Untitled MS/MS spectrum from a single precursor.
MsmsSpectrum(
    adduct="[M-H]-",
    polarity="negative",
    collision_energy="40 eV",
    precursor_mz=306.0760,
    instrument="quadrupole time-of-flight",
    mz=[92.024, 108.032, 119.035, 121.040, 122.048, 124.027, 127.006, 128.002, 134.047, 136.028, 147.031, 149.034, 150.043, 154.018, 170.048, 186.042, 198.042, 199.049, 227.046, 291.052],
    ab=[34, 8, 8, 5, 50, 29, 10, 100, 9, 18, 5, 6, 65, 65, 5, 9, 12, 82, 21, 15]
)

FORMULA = C13H14ClN5O2
SMILES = COc1cnc(C2CCCN2c2ncncc2Cl)[nH]c1=O
NAME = 2-[1-(5-chloropyrimidin-4-yl)pyrrolidin-2-yl]-5-methoxy-3,4-dihydropyrimidin-4-one
